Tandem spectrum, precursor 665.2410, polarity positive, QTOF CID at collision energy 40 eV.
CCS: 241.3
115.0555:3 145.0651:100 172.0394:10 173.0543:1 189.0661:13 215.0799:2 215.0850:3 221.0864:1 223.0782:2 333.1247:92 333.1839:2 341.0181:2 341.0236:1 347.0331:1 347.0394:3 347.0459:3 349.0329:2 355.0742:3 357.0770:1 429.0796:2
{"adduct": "[2M+H]+", "formula": "C20H16N2O3", "fragments": "333.1247 C20H17N2O3+, 189.0661 C10H9N2O2+, 172.0394 C10H6NO2+, 145.0651 C10H9O+", "rdbe": "14", "smiles": "CC(NC(=O)c1c[nH]c(=O)c2ccccc12)c1cc2ccccc2o1"}
